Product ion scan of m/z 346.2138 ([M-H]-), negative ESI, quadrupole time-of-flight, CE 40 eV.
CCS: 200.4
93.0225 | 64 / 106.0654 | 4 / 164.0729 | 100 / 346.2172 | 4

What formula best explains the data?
C19H29N3O3
Assign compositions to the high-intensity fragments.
164.0729 C9H10NO2-, 106.0654 C7H8N-, 93.0225 C5H3NO-
Predicted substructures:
amide; secondary amine; pyridine; piperidine
Known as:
2-(oxolan-3-yloxy)-N-(2,2,6,6-tetramethylpiperidin-4-yl)pyridine-4-carboxamide
Deduced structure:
CC1(C)CC(NC(=O)c2ccnc(OC3CCOC3)c2)CC(C)(C)N1
